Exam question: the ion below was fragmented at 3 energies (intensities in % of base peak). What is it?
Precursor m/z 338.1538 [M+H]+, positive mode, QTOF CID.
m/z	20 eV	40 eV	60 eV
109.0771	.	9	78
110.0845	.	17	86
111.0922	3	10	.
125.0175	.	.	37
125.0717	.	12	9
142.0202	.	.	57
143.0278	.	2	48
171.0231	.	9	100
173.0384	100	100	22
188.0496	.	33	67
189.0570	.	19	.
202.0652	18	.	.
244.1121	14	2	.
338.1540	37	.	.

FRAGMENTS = 244.1121 C10H18N3O2S+; 143.0278 C5H7N2OS+; 142.0202 C5H6N2OS+; 125.0175 C5H5N2S+; 110.0845 C6H10N2+; 109.0771 C6H9N2+
FORMULA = C16H23N3O3S
SMILES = CCC(CNS(=O)(=O)c1c(C)nn(C)c1C)Oc1ccccc1
